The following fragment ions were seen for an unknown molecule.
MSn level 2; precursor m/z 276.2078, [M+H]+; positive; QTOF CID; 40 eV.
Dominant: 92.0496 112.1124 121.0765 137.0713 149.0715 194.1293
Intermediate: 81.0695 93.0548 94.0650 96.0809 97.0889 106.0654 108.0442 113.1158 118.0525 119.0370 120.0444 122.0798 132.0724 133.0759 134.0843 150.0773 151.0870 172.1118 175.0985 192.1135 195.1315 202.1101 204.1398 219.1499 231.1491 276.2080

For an [M+H]+ ion, the uncharged species has mass 276.2078 - 1.0073 = 275.2005 Da.
Filtering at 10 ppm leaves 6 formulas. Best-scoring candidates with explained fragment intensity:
C13H26FN3O2 -1.4 ppm, 22%
C16H25N3O +2.8 ppm, 92%
C14H30NO2P -3.2 ppm, 65%
C15H30ClNO -3.9 ppm, 62%
C9H22FN9 +8.4 ppm, 40%
Fragments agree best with C16H25N3O, which has 6 rings plus double bonds and a +2.8 ppm error.
Going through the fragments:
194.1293 C10H16N3O+, loss of C6H10
151.0870 C8H11N2O+, loss of C8H15N
149.0715 C8H9N2O+, loss of C8H17N
137.0713 C7H9N2O+, loss of C9H17N
121.0765 C7H9N2+, loss of C9H17NO
112.1124 C7H14N+, loss of C9H12N2O
92.0496 C6H6N+, loss of C10H20N2O
Substructures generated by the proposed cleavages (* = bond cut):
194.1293 *N(C)C(=O)c1ccc(CN(C)C)nc1
137.0713 *c1ccc(C(=O)N(*)C)cn1
112.1124 *N(C)C(C)C1(C)CC1
92.0496 *Cc1ccc(*)cn1
Structure: c1(C(=O)N(C)C(C)C2(C)CC2)ccc(CN(C)C)nc1 (C16H25N3O).
Note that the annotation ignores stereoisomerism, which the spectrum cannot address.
